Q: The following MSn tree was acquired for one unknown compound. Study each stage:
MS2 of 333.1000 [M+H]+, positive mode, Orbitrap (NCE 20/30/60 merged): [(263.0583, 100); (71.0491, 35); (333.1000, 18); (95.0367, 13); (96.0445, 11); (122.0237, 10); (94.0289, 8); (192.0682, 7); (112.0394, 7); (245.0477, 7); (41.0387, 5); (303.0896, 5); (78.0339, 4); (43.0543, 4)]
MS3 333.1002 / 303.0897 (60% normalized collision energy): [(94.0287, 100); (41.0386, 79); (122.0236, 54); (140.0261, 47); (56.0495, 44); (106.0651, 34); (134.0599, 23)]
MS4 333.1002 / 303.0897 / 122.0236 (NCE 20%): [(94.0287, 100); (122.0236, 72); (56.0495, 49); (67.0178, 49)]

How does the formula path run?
C17H18ClN2O3+, minus CH2O gives C16H16ClN2O2+, minus C10H12ClN gives C6H4NO2+
FORMULA	C17H17ClN2O3
SMILES	C1CC(Oc2cc(C(=O)Nc3cc(Cl)ccc3C)ccn2)CO1
